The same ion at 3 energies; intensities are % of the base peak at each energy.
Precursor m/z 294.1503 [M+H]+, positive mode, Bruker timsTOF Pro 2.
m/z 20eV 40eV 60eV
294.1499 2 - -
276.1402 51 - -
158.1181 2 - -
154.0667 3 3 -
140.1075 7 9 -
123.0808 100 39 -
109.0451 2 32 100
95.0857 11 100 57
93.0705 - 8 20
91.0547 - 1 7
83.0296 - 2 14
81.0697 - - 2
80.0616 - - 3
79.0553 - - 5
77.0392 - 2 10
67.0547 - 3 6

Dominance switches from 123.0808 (C8H11O+) to 109.0451 (C7H6F+) across the collision energy range.
Q: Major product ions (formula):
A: 276.1402 C16H19FNO2+; 123.0808 C8H11O+; 109.0451 C7H6F+; 95.0857 C7H11+
Q: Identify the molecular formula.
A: C16H20FNO3
Q: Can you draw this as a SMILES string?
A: O=C(Cc1ccc(F)cc1)NC1CCCCCC1C(=O)O
